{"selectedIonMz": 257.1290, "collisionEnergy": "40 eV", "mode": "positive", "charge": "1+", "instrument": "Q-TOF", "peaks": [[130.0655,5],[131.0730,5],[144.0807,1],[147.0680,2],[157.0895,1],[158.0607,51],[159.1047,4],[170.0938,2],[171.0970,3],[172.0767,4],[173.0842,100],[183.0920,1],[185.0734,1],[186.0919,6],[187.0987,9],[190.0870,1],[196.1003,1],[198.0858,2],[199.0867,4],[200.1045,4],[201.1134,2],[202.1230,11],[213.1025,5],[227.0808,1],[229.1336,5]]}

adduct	[M+H]+
candidate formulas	C9H22Cl2N4 (-1.7 ppm), C15H16N2O2 (+2.1 ppm), C13H21O3P (-4.3 ppm), C7H20N4O4S (+4.7 ppm), C8H13FN8O (+8.2 ppm); 19 CHNOPSFCl formulas within 10 ppm
formula	C15H16N2O2
smiles	COc1ccc2nc(C)cc(C(=O)NC3CC3)c2c1
